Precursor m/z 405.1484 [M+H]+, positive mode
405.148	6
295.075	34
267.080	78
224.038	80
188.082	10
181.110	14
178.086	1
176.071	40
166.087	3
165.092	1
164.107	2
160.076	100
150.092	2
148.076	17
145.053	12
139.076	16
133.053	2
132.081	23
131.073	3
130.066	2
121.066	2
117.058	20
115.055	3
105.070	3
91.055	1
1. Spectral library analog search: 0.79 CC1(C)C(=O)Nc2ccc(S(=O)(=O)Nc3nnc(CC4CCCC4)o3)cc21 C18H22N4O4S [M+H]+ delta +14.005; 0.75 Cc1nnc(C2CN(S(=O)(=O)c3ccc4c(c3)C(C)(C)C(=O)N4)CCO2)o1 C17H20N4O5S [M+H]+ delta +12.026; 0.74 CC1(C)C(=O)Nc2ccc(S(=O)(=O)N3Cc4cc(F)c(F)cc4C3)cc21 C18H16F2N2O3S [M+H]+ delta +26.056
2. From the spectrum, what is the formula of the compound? C20H24N2O5S
3. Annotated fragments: 295.075 C13H15N2O4S+; 224.038 C10H10NO3S+; 160.076 C10H10NO+; 132.081 C9H10N+; 117.058 C8H7N+
4. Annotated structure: CCc1ccc(C2COCCN2S(=O)(=O)c2ccc3c(c2)C(C)(C)C(=O)N3)o1
5. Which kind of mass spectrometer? Bruker timsTOF Pro 2
6. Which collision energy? stepped 20/40/60 eV
7. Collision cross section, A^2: 203.7
